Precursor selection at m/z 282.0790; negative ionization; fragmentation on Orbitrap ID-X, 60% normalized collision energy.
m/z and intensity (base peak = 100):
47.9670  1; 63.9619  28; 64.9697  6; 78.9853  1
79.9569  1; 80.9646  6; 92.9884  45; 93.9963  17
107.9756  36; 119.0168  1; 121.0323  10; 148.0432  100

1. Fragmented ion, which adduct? [M-H]-
2. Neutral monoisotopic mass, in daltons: 283.0878
3. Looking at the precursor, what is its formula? C13H16NO4S-
4. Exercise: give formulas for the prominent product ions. 148.0432 C5H10NO2S-; 121.0323 C4H9O2S-; 93.9963 CH4NO2S-; 92.9884 CH3NO2S-; 64.9697 HO2S-; 63.9619 O2S-
5. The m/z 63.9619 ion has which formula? O2S-
6. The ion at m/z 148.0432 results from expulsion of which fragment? C8H6O2
7. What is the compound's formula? C13H17NO4S
8. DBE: 6
9. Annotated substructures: carboxylic acid; sulfonamide; benzene ring
10. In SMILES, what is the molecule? CN(Cc1ccc(C(=O)O)cc1)S(=O)(=O)CC1CC1
